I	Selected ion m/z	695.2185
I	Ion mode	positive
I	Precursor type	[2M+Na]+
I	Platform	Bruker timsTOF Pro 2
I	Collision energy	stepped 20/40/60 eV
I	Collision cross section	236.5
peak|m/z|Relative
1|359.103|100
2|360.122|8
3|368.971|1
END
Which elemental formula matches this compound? C16H20N2O4S.
